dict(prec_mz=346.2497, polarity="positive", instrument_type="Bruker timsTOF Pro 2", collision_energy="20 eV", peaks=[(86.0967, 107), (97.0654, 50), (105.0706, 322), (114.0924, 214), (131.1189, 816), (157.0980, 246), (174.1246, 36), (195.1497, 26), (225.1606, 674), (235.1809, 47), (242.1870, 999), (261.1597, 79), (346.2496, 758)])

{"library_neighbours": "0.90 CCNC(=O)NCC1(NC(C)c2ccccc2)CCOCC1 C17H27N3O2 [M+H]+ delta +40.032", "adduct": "[M+H]+", "candidate_formulas": "C17H32FN3O3 (-1.0 ppm), C20H31N3O2 (+2.3 ppm), C19H36ClNO2 (-3.0 ppm), C17H35N3O2S (-7.5 ppm), C17H32F5N (-8.9 ppm); 14 CHNOPSFCl formulas within 10 ppm", "formula": "C20H31N3O2", "precursor_ion": "C20H32N3O2+", "groups": "secondary amine, urea, benzene ring", "smiles": "C1COCCC1(CNC(=O)NC(C)C1CC1)NC(C)c1ccccc1"}
